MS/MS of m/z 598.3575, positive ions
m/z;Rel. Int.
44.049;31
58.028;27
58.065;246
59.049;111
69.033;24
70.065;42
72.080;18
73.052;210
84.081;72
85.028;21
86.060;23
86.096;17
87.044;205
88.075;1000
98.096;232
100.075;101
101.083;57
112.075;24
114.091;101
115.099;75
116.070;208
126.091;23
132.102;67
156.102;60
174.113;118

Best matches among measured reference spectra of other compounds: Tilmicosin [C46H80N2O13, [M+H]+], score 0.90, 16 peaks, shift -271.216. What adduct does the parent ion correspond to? [M+H]+. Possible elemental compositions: C28H54ClF5NO2P (+0.2 ppm), C24H48FN7O9 (+0.8 ppm), C31H51NO10 (-1.8 ppm), C27H54Cl2FN7S (-3.4 ppm), C23H51F4N7O2S2 (+3.4 ppm); 115 CHNOPSFCl formulas within 5 ppm. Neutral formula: C31H51NO10. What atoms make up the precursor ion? C31H52NO10+. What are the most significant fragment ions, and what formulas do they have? 98.096 C6H12N+; 88.075 C4H10NO+; 58.065 C3H8N+. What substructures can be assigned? lactone, ketone, aldehyde, alcohol, tertiary amine. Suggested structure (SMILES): CCC1OC(=O)CC(O)C(C)C(OC2OC(C)C(O)C(N(C)C)C2O)C(CC=O)CC(C)C(=O)C=CC(C)=CC1CO. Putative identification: Mycaminosyltylonolide. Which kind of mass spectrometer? Orbitrap ID-X. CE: NCE 60%.
